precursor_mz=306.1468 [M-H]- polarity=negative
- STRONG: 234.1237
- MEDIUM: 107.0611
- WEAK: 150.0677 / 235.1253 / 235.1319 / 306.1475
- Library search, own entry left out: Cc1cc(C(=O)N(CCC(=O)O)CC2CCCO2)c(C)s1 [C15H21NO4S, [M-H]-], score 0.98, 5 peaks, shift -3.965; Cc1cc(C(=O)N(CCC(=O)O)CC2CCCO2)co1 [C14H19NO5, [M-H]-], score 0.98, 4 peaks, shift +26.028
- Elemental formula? C15H21N3O4
- Structure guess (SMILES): Cc1ncc(C(=O)N(CCC(=O)O)CC2CCCO2)c(C)n1
- MS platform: Bruker timsTOF Pro 2
- Collision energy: 20 eV
- Collision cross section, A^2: 184.7
